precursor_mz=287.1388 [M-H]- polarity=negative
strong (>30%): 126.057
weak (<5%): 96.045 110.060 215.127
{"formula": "C16H20N2O3", "groups": "carboxylic acid; amide; tertiary amine; benzene ring; pyrrolidine", "smiles": "O=C(O)C1CCCN1CC(=O)N1CCc2ccccc2C1", "instrument": "Bruker timsTOF Pro 2", "collision_energy": "40 eV", "ccs": "169.2"}
